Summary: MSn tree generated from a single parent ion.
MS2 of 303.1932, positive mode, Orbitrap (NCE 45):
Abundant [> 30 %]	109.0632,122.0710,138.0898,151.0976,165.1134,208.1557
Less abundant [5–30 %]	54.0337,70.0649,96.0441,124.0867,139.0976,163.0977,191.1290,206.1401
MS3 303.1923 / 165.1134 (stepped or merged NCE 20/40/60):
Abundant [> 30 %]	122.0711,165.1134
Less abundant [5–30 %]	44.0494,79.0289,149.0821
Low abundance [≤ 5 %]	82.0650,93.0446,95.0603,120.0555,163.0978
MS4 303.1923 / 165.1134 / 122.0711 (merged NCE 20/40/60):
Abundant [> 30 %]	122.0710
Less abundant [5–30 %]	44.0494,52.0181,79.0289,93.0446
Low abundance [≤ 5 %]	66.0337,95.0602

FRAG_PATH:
C15H23N6O+, minus C7H10N2O gives C8H13N4+, minus C2H5N gives C6H8N3+
Ion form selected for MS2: [M+H]+. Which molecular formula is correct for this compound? C15H22N6O. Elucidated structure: Cc1oncc1CN1CCN(c2ccc(N(C)C)nn2)CC1.
